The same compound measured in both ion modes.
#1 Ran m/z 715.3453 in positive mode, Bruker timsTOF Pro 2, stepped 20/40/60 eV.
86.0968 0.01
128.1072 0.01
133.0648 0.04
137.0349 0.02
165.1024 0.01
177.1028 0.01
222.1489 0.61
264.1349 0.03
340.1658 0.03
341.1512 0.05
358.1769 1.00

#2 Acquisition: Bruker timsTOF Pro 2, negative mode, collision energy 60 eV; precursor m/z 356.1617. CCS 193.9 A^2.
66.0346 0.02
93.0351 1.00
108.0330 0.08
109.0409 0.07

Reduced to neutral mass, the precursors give 357.1690 from 715.3453 as [2M+H]+, 357.1690 from 356.1617 as [M-H]-.
Question: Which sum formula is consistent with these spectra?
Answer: C19H23N3O4
Question: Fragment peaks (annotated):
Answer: from the [M-H]- precursor, 109.0409 C5H5N2O-; 108.0330 C5H4N2O-; 93.0351 C6H5O-
Question: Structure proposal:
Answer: CC1(C)CN(C(=O)c2cc(C(N)=O)c[nH]2)CC(COc2ccccc2)O1
